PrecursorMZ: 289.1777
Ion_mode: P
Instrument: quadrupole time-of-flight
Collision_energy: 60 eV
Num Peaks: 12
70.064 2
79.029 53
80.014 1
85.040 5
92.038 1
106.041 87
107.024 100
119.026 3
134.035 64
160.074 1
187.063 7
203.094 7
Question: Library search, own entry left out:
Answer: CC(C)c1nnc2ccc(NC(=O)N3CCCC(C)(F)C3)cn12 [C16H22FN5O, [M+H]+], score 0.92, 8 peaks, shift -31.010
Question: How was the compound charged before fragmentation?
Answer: [M+H]+
Question: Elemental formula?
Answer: C14H20N6O
Question: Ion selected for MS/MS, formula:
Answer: C14H21N6O+
Question: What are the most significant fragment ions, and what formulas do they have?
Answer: 203.094 C10H11N4O+, 187.063 C9H7N4O+, 79.029 C4H3N2+
Question: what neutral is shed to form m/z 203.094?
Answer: C4H10N2
Question: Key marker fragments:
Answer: 70.064 = pyrrolinium (proline/pyrrolidine immonium)
Question: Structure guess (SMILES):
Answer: CC(C)c1nnc2ccc(NC(=O)N3CCC(N)C3)cn12
